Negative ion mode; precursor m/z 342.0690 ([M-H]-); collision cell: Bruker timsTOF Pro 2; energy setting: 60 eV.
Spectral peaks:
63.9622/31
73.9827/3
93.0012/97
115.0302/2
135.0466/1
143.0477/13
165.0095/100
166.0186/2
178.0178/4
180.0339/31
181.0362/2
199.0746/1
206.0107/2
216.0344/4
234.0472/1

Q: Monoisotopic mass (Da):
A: 343.0757
Q: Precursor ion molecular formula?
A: C14H17ClN3O3S-
Q: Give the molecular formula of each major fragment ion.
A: 216.0344 C11H7ClN3-, 180.0339 C8H7ClN3-, 178.0178 C8H5ClN3-, 93.0012 C2H5O2S-, 63.9622 O2S-
Q: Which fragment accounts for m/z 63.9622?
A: O2S-
Q: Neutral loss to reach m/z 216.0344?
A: C3H10O3S
Q: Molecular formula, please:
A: C14H18ClN3O3S
Q: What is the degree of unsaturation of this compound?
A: 7
Q: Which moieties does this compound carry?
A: amide, benzene ring, imidazole, aryl chloride
Q: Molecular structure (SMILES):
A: CC(C)S(=O)(=O)C(C)C(=O)Nc1nc2cc(Cl)ccc2n1C
